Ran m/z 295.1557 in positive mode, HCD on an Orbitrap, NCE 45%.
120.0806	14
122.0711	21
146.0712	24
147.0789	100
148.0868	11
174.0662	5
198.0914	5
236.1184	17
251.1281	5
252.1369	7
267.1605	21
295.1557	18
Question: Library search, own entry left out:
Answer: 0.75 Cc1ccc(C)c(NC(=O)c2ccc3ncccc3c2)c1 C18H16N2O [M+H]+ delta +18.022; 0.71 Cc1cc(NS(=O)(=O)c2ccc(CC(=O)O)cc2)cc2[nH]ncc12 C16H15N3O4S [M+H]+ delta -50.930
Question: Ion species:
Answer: [M+H]+
Question: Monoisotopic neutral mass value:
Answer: 294.1481
Question: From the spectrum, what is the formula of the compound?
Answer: C17H18N4O
Question: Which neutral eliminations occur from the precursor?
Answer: CO (carbon monoxide) to 267.1605
Question: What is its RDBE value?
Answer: 11
Question: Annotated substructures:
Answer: amide; benzene ring; pyridine; pyrazole
Question: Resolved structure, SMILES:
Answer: Cc1cccc(N(C)C(=O)c2cc(C)nc3n[nH]c(C)c23)c1
